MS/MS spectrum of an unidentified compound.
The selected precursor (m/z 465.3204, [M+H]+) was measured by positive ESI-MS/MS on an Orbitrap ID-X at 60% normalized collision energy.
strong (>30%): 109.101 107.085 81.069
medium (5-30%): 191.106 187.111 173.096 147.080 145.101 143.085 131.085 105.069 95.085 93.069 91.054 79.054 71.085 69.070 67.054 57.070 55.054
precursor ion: C27H45O6+
formula: C27H44O6
np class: Terpenoids > Steroids > Ecdysteroids
groups: ketone; alcohol; steroid-type tetracycle
name: Ponasterone A
smiles: CC(C)CCC(O)C(C)(O)C1CCC2(O)C3=CC(=O)C4CC(O)C(O)CC4(C)C3CCC12C
reported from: Taxus cuspidata, Taxus brevifolia, among others
